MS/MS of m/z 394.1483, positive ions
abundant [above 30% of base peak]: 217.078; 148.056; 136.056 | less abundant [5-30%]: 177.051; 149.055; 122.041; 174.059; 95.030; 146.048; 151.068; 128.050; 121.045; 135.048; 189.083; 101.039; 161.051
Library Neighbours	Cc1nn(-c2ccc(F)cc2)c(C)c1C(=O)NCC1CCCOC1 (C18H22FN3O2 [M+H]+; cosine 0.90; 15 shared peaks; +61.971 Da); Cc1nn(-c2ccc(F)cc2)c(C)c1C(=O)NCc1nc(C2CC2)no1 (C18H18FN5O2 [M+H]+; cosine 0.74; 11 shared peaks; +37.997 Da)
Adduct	[M+H]+
Neutral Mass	393.1401
Candidate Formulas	C21H17F2N5O (+2.3 ppm), C12H29ClN3O7P (-5.4 ppm), C18H21F2N5OS (-6.3 ppm), C23H20FNO4 (+8.6 ppm); 122 CHNOPSFCl formulas within 10 ppm
Formula	C21H17F2N5O
Smiles	Cc1nn(-c2ccc(F)cc2)c(C)c1C(=O)Nc1cnn(-c2ccccc2F)c1
Instrument	Bruker timsTOF Pro 2
Collision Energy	60 eV
Ccs	202.9
